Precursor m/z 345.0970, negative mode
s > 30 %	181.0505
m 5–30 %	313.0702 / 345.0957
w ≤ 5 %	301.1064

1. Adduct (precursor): [M-H]-
2. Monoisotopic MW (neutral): 346.1053
3. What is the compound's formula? C18H18O7
4. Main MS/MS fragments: 313.0702 C17H13O6-; 181.0505 C9H9O4-
5. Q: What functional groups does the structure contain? ester, ketone, phenol, methoxy, benzene ring
6. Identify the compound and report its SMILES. c1c(O)cc(C(=O)OC)c(C(=O)c2c(O)cc(C)cc2OC)c1OC
7. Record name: Monomethylsulochrin
8. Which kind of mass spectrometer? Orbitrap ID-X
9. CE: NCE 15
